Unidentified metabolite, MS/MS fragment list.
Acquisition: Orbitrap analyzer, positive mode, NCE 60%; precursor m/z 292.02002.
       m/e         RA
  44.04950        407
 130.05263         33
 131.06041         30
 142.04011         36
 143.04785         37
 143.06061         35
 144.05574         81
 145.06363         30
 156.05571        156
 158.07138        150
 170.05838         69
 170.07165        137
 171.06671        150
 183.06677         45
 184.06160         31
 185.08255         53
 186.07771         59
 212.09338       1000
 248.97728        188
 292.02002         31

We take [M+H]+, so the intact neutral weighs 292.02002 - 1.0073 = 291.0127 Da.
The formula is C11H10BrN5 (+2.7 ppm, RDBE 9).
Which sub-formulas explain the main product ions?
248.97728 C9H6BrN4+, loss of C2H5N
212.09338 C11H10N5+, loss of hydrogen bromide (BrH)
171.06671 C9H7N4+, loss of C2H4BrN
144.05574 C8H6N3+, loss of C3H5BrN2
44.04950 C2H6N+, loss of C9H5BrN4
Compound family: Organoheterocyclic compounds > Diazanaphthalenes > Benzodiazines
Conclusion: brimonidine, C11H10BrN5, N(C1=NCCN1)c1ccc2nccnc2c1Br.
